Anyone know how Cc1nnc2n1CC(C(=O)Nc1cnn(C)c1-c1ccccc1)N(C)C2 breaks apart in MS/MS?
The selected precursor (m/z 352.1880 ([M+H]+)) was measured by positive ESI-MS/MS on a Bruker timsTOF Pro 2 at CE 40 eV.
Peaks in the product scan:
84.056 8 C3H6N3+
96.056 7 C4H6N3+
110.072 16 C5H8N3+
118.066 8
123.093 4
125.083 12 C5H9N4+
134.072 5 C7H8N3+
139.099 5 C6H11N4+
145.077 4 C9H9N2+
151.099 100 C7H11N4+
172.088 5 C10H10N3+
173.096 5
174.103 17 C10H12N3+
179.094 14 C8H11N4O+
182.073 5 C11H8N3+
186.103 6 C11H12N3+
198.103 8 C12H12N3+
200.083 7 C11H10N3O+
228.120 25
352.188 6 C18H22N7O+
CCS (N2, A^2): 185.0
